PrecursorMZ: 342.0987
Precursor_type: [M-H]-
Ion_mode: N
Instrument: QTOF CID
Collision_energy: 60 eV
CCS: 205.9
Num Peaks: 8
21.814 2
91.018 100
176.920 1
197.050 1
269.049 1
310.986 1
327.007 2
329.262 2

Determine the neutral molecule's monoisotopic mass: 343.1056
Anyone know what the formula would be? C18H17NO6
Main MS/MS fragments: 91.018 C6H3O-
What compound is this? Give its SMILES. COc1ccc(C(CC(=O)O)NC(=O)c2cccc3c2OCO3)cc1
